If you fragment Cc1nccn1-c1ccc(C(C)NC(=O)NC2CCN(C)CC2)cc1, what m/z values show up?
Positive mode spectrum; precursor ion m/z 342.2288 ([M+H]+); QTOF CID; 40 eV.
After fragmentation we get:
# Product m/z	Abund
70.065	2
98.097	16
141.102	3
144.081	4
158.084	4
185.105	21
202.134	9
228.114	100
Collision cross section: 199.4
